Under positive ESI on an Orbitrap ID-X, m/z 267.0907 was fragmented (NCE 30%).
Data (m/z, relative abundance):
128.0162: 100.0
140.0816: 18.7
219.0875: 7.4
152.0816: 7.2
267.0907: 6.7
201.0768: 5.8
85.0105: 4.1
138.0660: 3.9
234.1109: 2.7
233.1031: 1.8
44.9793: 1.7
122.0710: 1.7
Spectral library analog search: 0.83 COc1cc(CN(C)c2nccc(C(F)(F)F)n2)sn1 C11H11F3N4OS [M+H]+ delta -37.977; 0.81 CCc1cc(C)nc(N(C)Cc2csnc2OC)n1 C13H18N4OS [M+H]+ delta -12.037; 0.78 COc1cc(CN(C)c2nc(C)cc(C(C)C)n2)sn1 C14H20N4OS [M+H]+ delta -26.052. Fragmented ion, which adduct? [M+H]+. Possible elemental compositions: C9H16FN2O4P (+0.9 ppm), C11H14N4O2S (-1.2 ppm), C12H20Cl2O2 (-2.3 ppm), C6H14F4N4OS (+3.7 ppm), C10H18O6S (+3.8 ppm); 13 CHNOPSFCl formulas within 5 ppm. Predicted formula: C11H14N4O2S. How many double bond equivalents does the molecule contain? 7. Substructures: alcohol, methoxy, pyrimidine. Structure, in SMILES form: COc1cc(CN(C)c2nccc(CO)n2)sn1. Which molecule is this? (2-{[(3-methoxy-1,2-thiazol-5-yl)methyl](methyl)amino}pyrimidin-4-yl)methanol.
